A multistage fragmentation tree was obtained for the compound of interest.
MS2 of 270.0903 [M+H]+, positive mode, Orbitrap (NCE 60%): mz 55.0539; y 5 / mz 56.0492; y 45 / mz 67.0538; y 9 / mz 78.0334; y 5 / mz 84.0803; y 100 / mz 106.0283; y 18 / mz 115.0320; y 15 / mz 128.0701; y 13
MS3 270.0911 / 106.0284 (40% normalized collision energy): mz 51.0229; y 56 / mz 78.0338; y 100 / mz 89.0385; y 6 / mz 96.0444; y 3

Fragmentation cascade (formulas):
C11H16N3O3S+, minus C5H12N2O2S gives C6H4NO+
{"formula": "C11H15N3O3S", "smiles": "CCc1nnsc1C(=O)N1CCCC(C(=O)O)C1"}
